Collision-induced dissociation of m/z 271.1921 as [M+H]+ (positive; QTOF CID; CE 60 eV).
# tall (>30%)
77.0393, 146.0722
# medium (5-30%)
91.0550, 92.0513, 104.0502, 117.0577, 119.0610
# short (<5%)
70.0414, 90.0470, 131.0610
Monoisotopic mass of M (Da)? 270.1844. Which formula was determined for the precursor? C16H23N4+. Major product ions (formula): 146.0722 C8H8N3+; 91.0550 C7H7+; 77.0393 C6H5+. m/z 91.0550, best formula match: C7H7+. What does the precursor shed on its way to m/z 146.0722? C8H15N. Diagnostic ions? 77.0393 = phenyl. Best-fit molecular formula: C16H22N4. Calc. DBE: 8. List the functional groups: secondary amine, benzene ring. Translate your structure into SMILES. CCC(NCc1nncn1-c1ccccc1)C1CCC1.
